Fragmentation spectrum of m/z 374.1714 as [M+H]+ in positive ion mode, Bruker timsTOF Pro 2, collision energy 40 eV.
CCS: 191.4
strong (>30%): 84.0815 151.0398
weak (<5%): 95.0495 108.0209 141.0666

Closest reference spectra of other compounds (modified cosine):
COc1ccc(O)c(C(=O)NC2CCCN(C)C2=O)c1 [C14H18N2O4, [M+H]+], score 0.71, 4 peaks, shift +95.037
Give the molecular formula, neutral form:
C19H23N3O5
Major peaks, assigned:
151.0398 C8H7O3+; 84.0815 C5H10N+
Peaks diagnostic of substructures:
84.0815 = tetrahydropyridinium (piperidine type)
Key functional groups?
amide; phenol; methoxy; benzene ring; piperidine
What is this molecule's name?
5-methoxy-2-(2-{5-[(2R)-oxolan-2-yl]-1,3,4-oxadiazol-2-yl}piperidine-1-carbonyl)phenol
Structure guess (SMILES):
COc1ccc(C(=O)N2CCCCC2c2nnc(C3CCCO3)o2)c(O)c1
